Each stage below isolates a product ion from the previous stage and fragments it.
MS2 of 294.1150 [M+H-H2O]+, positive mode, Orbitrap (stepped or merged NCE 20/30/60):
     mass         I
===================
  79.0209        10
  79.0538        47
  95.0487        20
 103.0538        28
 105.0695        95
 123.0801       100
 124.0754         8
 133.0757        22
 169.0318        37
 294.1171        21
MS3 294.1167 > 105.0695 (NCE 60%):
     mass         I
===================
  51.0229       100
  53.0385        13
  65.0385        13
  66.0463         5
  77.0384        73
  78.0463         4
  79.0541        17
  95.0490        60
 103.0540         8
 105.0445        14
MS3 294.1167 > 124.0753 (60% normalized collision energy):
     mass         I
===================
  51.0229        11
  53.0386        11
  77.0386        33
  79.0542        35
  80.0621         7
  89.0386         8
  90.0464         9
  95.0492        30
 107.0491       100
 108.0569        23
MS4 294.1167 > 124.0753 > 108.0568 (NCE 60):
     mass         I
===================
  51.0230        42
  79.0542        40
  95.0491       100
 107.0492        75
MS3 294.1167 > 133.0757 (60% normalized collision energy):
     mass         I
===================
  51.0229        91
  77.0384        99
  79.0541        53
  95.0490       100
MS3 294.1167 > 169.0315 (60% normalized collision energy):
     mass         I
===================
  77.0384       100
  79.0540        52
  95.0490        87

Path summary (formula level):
C15H20NO3S+ -(C7H11NO3S)-> C8H9+
C15H20NO3S+ -(C8H10O2S)-> C7H10NO+ -(H2N)-> C7H8O+
C15H20NO3S+ -(C7H11NO)-> C8H9O2S+
formula: C15H21NO4S
smiles: Cc1ccc(C)c(S(=O)(=O)N2CCCC2CCC(=O)O)c1
